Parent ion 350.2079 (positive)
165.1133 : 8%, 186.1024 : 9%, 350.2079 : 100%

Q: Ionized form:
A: [M+H]+
Q: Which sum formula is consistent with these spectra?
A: C19H23N7
Q: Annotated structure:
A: CCNc1ccnc(N2CCN(c3nc4ccccc4nc3C)CC2)n1
Q: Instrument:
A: Orbitrap ID-X
Q: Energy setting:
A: NCE 20%
